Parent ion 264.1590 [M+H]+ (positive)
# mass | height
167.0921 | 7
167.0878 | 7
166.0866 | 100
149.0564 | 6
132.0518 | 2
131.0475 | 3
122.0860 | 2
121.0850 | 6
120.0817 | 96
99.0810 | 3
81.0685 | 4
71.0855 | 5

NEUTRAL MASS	263.1521
CANDIDATE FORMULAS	C15H21NO3 (-1.6 ppm), C12H22FNO4 (-5.9 ppm), C13H20F3NO (+7.7 ppm); 9 CHNOPSFCl formulas within 10 ppm
FORMULA	C15H21NO3
DIAGNOSTIC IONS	120.0817 = phenylalanine immonium
SMILES	CC(C)CCC(=O)NC(Cc1ccccc1)C(=O)O
INSTRUMENT	Bruker timsTOF Pro 2
COLLISION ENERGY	20 eV
CCS	160.9
